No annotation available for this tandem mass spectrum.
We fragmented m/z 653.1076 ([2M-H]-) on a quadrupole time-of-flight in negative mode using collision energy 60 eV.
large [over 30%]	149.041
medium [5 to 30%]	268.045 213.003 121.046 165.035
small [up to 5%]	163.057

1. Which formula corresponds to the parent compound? C14H14FNO5S
2. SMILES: C=CCN(CC(=O)O)S(=O)(=O)c1oc2ccc(F)cc2c1C
3. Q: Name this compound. 2-[N-(prop-2-en-1-yl)-5-fluoro-3-methyl-1-benzofuran-2-sulfonamido]acetic acid
